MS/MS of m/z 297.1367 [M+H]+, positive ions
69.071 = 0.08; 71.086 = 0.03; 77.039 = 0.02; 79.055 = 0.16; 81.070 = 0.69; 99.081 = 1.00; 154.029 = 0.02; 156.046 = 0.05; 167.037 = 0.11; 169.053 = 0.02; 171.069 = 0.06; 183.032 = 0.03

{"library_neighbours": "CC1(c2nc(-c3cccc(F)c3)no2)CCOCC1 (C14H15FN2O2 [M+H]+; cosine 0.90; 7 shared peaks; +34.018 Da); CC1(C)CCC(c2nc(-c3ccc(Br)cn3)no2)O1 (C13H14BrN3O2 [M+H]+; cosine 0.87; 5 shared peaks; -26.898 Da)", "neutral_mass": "296.1292", "formula": "C15H21ClN2O2", "diagnostic_ions": "77.039 = phenyl", "smiles": "CC1CCOC(C(=O)Nc2cccc(Cl)c2N(C)C)C1", "name": "(2S,4S)-N-[3-chloro-2-(dimethylamino)phenyl]-4-methyloxane-2-carboxamide", "instrument": "Bruker timsTOF Pro 2", "collision_energy": "40 eV", "ccs": "169.9"}
